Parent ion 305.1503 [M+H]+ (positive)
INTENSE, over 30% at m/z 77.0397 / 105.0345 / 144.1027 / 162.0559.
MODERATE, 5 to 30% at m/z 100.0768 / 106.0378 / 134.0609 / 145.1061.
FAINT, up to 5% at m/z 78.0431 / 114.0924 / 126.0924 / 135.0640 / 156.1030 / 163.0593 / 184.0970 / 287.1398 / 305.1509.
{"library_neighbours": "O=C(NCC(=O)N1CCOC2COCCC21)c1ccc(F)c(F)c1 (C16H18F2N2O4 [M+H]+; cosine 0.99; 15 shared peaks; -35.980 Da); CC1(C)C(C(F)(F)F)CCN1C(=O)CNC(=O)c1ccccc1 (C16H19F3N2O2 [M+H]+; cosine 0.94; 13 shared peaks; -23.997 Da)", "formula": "C16H20N2O4", "precursor_ion": "C16H21N2O4+", "smiles": "O=C(NCC(=O)N1CCOC2COCCC21)c1ccccc1", "instrument": "Bruker timsTOF Pro 2", "collision_energy": "stepped 20/40/60 eV", "ccs": "174.2"}
